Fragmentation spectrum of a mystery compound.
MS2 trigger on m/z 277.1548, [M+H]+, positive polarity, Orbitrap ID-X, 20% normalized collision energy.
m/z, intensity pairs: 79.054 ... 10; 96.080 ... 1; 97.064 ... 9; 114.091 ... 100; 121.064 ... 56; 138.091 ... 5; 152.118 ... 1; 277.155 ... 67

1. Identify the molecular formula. C15H20N2O3
2. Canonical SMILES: COc1cccc(CNC(=O)NC2CC3CCC2O3)c1
3. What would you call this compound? 1-[(3-methoxyphenyl)methyl]-3-{7-oxabicyclo[2.2.1]heptan-2-yl}urea
